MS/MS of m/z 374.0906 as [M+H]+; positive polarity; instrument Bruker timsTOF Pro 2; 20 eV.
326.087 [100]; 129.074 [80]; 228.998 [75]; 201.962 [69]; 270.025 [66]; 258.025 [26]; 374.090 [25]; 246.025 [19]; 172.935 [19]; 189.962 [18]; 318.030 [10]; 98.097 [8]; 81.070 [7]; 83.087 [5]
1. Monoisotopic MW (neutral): 373.0823
2. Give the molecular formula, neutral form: C15H24BrN3OS
3. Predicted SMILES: CSCC1(CCNC(=O)c2nn(C(C)(C)C)cc2Br)CC1
